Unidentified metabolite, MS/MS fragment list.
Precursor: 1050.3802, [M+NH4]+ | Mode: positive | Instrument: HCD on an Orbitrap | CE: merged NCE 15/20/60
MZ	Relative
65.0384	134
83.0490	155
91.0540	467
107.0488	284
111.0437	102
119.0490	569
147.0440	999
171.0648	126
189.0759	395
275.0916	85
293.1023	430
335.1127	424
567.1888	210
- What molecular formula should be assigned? C49H60O24
- Please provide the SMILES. CC(=O)OC1C(OC2C(C)OC(Oc3cc(O)c(C4OCC(O)C(O)C4OC4OC(C)C(O)C(O)C4O)c(O)c3C(=O)CCc3ccc(O)cc3)C(OC(=O)C=Cc3ccc(O)cc3)C2O)OC(C)C(O)C1O
